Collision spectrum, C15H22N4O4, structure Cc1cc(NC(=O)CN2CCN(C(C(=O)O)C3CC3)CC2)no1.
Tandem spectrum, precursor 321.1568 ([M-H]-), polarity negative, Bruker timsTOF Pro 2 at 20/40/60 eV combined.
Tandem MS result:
#peak_mz	INTENSITY	Ion
97.039	1000	C4H5N2O-
154.062	189	C6H8N3O2-
167.083	184	C8H11N2O2-
180.078	600	C8H10N3O2-
195.114	143	C10H15N2O2-
223.121	150	C10H15N4O2-
277.167	929	C14H21N4O2-
321.157	241	C15H21N4O4-
Collision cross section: 197.8
